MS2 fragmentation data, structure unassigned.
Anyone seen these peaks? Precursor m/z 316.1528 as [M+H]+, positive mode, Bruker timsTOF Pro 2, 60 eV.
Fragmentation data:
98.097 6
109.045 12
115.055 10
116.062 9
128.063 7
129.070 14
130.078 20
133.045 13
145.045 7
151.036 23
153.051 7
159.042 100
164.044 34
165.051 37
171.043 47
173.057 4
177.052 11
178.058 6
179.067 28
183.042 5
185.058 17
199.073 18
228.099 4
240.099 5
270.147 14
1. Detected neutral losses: CH2O2 (formic acid (or H2O + CO)) to 270.147
2. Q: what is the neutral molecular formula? C16H20F3NO2
3. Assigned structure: CCC(C(=O)O)N1CCC(c2ccc(C(F)(F)F)cc2)CC1
